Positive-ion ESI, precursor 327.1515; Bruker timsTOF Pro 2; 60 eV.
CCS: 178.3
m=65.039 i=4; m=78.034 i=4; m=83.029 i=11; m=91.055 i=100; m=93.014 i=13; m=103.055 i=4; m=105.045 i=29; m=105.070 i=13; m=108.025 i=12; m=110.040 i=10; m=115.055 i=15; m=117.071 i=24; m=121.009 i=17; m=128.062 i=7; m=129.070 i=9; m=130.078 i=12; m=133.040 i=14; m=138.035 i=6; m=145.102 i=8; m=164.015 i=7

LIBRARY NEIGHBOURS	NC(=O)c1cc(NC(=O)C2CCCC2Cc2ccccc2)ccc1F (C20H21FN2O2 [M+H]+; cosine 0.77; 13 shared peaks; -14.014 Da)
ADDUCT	[M+H]+
FORMULA	C19H19FN2O2
FRAGMENTS	121.009 C7H2FO+, 105.045 C6H5N2+, 91.055 C7H7+
SMILES	c1(C(N)=O)cc(NC(=O)C(Cc2ccccc2)C2CC2)ccc1F
